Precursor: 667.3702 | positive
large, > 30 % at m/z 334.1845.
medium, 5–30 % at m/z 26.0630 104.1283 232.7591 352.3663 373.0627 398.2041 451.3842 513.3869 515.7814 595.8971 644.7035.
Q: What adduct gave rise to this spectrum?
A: [2M+H]+
Q: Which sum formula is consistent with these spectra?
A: C16H23N5O3
Q: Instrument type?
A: Bruker timsTOF Pro 2
Q: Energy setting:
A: 40 eV
